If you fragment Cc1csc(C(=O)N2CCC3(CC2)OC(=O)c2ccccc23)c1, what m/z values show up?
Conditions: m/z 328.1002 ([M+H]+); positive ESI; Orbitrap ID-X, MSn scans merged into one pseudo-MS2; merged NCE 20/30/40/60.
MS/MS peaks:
strong (>30%): 125.0053
medium (5-30%): 44.9793 53.0385 97.0105 115.0541 141.0697 142.0321 154.0320 169.0647 310.0898 328.1002
weak (<5%): 68.9792 99.0261 157.0646 186.0914
